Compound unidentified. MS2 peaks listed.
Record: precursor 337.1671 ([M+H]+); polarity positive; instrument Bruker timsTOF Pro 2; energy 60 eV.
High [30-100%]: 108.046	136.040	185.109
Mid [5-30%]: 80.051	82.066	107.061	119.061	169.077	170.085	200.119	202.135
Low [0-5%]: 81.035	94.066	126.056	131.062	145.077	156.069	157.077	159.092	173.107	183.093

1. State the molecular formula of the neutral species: C19H20N4O2
2. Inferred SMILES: Cc1ccc(C(=O)N2CCC(c3nc4ccccc4[nH]3)CC2)c(=O)[nH]1
